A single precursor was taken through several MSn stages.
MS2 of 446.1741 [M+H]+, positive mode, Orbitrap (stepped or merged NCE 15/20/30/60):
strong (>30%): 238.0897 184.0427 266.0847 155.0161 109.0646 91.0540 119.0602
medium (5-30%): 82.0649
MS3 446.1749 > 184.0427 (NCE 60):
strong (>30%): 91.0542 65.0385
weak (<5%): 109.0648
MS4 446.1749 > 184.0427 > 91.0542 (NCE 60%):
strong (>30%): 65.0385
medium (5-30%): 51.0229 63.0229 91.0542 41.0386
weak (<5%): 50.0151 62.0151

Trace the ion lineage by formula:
C22H28N3O5S+ -(C14H18N2O3)-> C8H10NO2S+ -(CH3NO2S)-> C7H7+
{"formula": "C22H27N3O5S", "smiles": "CCOC(=O)Nc1ccc(NC(=O)C2CCN(S(=O)(=O)c3ccc(C)cc3)CC2)cc1"}
